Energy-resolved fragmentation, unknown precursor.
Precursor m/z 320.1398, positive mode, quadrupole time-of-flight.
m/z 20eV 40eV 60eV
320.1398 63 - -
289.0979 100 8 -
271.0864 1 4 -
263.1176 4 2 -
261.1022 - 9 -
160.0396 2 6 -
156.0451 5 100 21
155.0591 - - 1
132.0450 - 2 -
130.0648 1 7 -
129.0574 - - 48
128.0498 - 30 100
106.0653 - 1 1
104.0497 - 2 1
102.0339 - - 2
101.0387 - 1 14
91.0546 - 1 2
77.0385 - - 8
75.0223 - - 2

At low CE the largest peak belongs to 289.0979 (C18H13N2O2+); by high CE, 128.0498 (C9H6N+) is largest.
{"adduct": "[M+H]+", "fragments": "289.0979 C18H13N2O2+; 156.0451 C10H6NO+; 129.0574 C9H7N+; 128.0498 C9H6N+; 101.0387 C8H5+", "formula": "C19H17N3O2", "smiles": "CNC(=O)c1cccc(NC(=O)c2ccc3ncccc3c2)c1C"}
